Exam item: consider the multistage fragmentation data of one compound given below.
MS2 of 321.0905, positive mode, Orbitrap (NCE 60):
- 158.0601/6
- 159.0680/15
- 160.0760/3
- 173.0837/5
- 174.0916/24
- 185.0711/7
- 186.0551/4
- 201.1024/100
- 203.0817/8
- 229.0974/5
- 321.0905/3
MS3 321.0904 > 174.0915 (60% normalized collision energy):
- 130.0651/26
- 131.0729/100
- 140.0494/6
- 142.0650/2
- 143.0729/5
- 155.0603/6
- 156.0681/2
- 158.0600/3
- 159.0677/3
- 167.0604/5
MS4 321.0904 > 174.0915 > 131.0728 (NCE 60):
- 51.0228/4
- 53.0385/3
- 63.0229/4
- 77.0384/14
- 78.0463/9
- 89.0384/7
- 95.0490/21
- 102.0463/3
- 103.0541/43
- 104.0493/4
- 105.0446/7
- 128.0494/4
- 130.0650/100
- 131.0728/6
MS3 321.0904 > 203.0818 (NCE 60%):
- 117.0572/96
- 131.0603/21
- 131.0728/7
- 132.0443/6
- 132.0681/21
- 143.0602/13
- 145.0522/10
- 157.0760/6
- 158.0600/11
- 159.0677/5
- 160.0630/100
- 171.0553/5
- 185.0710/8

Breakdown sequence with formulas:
C15H17N2O4S+ -(C4H6O2S)-> C11H11N2O2+
{"adduct": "[M+H]+", "formula": "C15H16N2O4S", "smiles": "COc1ccc2nccc(C(=O)NC3CCS(=O)(=O)C3)c2c1"}
